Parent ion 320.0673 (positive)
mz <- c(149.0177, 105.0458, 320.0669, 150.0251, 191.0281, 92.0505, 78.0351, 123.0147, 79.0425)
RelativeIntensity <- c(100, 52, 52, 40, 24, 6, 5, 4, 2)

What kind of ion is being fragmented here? [M+H]+
Candidate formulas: C15H11F2N3OS (+2.9 ppm), C9H19ClNO7P (+3.9 ppm), C15H14FN3S2 (-4.1 ppm), C8H15ClFN3O7 (+5.5 ppm), C10H14FN5O2S2 (+8.6 ppm); 72 CHNOPSFCl formulas within 10 ppm
What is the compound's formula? C15H11F2N3OS
Annotation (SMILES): O=C(CSc1ncc2ccccn12)Nc1ccc(F)c(F)c1
Record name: N-(3,4-difluorophenyl)-2-{imidazo[1,5-a]pyridin-3-ylsulfanyl}acetamide
MS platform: Bruker timsTOF Pro 2
CE: 20/40/60 eV combined
Collision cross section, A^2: 172.5
